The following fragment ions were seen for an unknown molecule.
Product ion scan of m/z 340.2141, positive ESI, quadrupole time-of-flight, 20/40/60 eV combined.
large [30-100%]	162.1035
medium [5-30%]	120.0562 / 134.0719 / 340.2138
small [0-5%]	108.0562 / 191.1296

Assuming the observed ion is [M+H]+, M is 340.2141 - 1.0073 = 339.2068 Da.
Formula: C19H25N5O, +2.7 ppm, RDBE 10 (one of 21 candidates at 10 ppm).
Product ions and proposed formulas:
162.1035 C9H12N3+, loss of C10H14N2O
134.0719 C7H8N3+, loss of C12H18N2O
120.0562 C6H6N3+, loss of C13H20N2O
108.0562 C5H6N3+, loss of C14H20N2O
Fragment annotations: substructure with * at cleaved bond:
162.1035 *CC1CCCN1c1cccnn1
134.0719 *CCCN(*)c1cccnn1
120.0562 *CCN(*)c1cccnn1
108.0562 *CN(*)c1cccnn1
Identified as CC(NC(=O)CNCC1CCCN1c1cccnn1)c1ccccc1 (molecular formula C19H25N5O).
Because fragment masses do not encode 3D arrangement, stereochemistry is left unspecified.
